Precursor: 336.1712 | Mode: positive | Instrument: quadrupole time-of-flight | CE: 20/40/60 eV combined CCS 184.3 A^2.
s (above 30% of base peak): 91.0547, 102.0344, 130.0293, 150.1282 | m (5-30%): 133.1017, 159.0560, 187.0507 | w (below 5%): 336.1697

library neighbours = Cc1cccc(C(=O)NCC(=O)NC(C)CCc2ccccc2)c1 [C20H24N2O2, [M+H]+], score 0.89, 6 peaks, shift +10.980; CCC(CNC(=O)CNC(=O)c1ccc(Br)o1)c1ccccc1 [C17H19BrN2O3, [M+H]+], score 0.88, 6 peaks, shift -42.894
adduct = [M+H]+
formula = C20H21N3O2
fragments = 150.1282 C10H16N+; 130.0293 C8H4NO+; 91.0547 C7H7+
groups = amide, nitrile, benzene ring
smiles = CC(CCc1ccccc1)NC(=O)CNC(=O)c1ccc(C#N)cc1
